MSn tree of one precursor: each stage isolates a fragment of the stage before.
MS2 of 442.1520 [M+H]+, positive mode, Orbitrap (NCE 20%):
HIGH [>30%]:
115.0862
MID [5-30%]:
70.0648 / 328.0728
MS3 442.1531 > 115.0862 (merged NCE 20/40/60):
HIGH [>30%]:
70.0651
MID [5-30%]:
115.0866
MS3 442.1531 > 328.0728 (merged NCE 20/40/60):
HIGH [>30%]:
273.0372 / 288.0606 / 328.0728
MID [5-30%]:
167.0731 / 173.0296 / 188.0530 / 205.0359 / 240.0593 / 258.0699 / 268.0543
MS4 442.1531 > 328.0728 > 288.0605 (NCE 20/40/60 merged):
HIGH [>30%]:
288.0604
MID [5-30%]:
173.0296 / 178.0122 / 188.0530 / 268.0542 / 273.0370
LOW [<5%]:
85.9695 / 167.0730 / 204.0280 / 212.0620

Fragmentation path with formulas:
C19H23F3N5O2S+ -(C14H12F3N3OS)-> C5H11N2O+
C19H23F3N5O2S+ -(C5H10N2O)-> C14H13F3N3OS+ -(F2H2)-> C14H11FN3OS+
Formula	C19H22F3N5O2S
Class	Carboxylic acids and derivatives / Amino acids, peptides, and analogues
Smiles	Cc1nc(NC(=O)N2CCCC2C(N)=O)sc1-c1ccnc(C(C)(C)C(F)(F)F)c1
Name	alpelisib
